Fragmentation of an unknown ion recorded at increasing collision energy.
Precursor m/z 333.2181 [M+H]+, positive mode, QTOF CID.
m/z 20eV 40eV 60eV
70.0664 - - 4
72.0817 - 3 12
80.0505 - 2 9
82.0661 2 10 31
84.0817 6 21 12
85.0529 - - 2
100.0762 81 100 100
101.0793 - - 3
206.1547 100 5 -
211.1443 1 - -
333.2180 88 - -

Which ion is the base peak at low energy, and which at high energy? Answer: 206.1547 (C13H20NO+) and 100.0762 (C5H10NO+), respectively.
1. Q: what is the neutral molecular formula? C19H28N2O3
2. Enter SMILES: Cc1ccc(C)c(OC2CCN(C(=O)C3NCCOC3C)CC2)c1
